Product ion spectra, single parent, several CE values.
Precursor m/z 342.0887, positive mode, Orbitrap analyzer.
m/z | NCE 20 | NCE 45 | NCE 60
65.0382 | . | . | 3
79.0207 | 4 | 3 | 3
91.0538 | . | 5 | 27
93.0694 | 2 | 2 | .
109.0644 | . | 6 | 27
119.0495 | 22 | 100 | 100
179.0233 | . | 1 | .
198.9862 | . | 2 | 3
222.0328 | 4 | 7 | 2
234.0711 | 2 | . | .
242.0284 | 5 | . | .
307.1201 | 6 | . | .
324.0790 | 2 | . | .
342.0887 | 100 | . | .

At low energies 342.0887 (C19H17ClNO3+) dominates the spectrum; 119.0495 (C8H7O+) does so at high energies.
1. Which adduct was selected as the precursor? [M+H]+
2. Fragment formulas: 119.0495 C8H7O+; 91.0538 C7H7+
3. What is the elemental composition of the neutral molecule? C19H16ClNO3
4. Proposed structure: Cc1cccc(C(=O)Nc2ccc(-c3ccc(CO)o3)c(Cl)c2)c1
